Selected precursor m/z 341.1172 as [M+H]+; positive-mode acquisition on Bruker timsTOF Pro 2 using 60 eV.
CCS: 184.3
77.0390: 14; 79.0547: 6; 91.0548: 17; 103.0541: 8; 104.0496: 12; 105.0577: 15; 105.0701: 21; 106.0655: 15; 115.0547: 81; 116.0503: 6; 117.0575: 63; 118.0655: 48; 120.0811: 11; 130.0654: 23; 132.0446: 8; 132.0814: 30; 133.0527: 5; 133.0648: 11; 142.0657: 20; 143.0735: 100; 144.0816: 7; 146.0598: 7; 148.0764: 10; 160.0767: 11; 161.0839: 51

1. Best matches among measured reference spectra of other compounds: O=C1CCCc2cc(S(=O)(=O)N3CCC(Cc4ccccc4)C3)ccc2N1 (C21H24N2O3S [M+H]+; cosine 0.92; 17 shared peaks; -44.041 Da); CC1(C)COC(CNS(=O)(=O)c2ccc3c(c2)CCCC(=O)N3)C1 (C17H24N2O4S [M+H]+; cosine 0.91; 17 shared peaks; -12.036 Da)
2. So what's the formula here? C15H20N2O5S
3. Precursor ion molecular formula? C15H21N2O5S+
4. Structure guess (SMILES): CCCN(CC(=O)O)S(=O)(=O)c1ccc2c(c1)CCCC(=O)N2
